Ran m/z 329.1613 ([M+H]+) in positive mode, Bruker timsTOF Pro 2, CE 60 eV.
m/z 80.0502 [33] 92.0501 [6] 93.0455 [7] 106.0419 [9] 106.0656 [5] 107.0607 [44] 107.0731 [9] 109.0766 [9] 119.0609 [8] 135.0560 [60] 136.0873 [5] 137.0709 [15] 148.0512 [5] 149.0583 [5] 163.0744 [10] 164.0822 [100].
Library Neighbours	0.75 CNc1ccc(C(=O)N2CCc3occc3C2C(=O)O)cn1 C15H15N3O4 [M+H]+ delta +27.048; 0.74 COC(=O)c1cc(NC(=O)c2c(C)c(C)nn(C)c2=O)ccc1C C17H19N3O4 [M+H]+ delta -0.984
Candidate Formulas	C17H20N4O3 (+1.5 ppm), C14H27ClF2N2S (-3.4 ppm), C14H26F2O4S (+6.2 ppm), C11H25ClN4O5 (+8.2 ppm), C10H25N4O6P (+8.7 ppm); 44 CHNOPSFCl formulas within 10 ppm
Formula	C17H20N4O3
Fragments	164.0822 C8H10N3O+, 137.0709 C7H9N2O+, 135.0560 C7H7N2O+, 107.0607 C6H7N2+, 80.0502 C5H6N+
Smiles	c1c2c(n[nH]c1=O)CCN(CC(=O)Nc1ccccc1OCC)C2
